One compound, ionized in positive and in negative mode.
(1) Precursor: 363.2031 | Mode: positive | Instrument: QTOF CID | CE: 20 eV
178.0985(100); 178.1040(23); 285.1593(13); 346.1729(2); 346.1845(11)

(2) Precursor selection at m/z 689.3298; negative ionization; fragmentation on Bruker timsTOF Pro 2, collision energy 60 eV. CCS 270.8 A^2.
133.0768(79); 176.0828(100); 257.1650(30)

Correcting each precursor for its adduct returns 345.1693 from 363.2031 as [M+NH4]+; 345.1685 from 689.3298 as [2M-H]-.
Formula: C18H23N3O4
Fragments: from the [2M-H]- precursor, 257.1650 C16H21N2O-; 176.0828 C9H10N3O-; 133.0768 C8H9N2-
Name: 1-[(1-carbamoyl-2,3-dihydro-1H-indol-6-yl)carbamoyl]cycloheptane-1-carboxylic acid
Smiles: NC(=O)N1CCc2ccc(NC(=O)C3(C(=O)O)CCCCCC3)cc21
